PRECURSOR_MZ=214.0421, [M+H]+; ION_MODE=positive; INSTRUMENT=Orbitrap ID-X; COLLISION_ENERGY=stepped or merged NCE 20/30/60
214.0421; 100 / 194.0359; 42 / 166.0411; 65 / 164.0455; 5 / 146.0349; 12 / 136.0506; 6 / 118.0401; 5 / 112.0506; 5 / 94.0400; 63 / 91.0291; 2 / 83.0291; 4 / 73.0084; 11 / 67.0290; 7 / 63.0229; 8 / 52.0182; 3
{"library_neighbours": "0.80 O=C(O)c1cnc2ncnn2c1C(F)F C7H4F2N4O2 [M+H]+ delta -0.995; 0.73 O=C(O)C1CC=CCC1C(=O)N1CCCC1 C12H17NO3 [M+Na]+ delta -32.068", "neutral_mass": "213.0350", "formula": "C8H5F2N3O2", "smiles": "O=C(O)c1cnc2ccnn2c1C(F)F"}
